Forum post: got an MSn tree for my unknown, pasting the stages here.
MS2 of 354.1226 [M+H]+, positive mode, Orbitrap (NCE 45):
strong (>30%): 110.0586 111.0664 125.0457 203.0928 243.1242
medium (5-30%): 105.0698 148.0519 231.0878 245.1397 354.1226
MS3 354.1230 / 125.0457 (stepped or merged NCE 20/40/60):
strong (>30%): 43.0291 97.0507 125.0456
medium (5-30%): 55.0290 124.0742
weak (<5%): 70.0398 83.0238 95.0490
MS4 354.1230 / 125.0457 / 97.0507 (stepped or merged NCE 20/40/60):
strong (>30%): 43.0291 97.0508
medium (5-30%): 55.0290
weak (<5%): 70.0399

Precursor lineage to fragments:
C14H20N5O4S+, minus C10H15NO3S gives C4H5N4O+, minus CO gives C3H5N4+
FORMULA: C14H19N5O4S
SMILES: COc1cc(C(C)C)c(Oc2cnc(N)nc2N)cc1S(N)(=O)=O
NAME: Gefapixant
